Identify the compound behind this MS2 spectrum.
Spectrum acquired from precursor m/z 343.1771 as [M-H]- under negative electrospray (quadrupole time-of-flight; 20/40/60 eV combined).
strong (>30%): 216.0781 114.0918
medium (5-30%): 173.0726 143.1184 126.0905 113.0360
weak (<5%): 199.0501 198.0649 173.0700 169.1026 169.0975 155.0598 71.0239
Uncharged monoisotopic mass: 344.1848. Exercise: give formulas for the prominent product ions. 216.0781 C11H10N3O2-, 143.1184 C7H15N2O-, 126.0905 C7H12NO-, 114.0918 C6H12NO-, 113.0360 C4H5N2O2-. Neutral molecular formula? C18H24N4O3. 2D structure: CCC(C)NC(=O)CCNC(=O)NCc1cc(-c2ccccc2)no1. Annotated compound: N-(butan-2-yl)-3-({[(3-phenyl-1,2-oxazol-5-yl)methyl]carbamoyl}amino)propanamide.
